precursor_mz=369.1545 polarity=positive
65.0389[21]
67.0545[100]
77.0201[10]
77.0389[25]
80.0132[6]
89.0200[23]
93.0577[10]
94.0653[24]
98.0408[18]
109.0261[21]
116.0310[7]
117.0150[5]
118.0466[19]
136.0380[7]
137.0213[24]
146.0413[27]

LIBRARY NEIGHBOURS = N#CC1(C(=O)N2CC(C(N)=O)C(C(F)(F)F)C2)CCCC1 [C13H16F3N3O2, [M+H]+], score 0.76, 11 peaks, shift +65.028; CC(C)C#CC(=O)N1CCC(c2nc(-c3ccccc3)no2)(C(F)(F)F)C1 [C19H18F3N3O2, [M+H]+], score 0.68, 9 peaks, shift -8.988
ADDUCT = [M+H]+
CANDIDATE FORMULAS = C17H19F3N4O2 (+3.3 ppm), C9H24ClF3N8S (-3.5 ppm), C13H24F4O7 (+3.8 ppm); 88 CHNOPSFCl formulas within 10 ppm
FORMULA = C17H19F3N4O2
FRAGMENTS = 146.0413 C6H6F2NO+, 94.0653 C6H8N+, 89.0200 C4H3F2+, 77.0389 C6H5+, 67.0545 C5H7+
SMILES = CC1CC(C#N)(C(=O)N2CCC(c3nc(C4CC4)no3)(C(F)(F)F)C2)C1
INSTRUMENT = Bruker timsTOF Pro 2
COLLISION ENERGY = 60 eV
CCS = 175.9
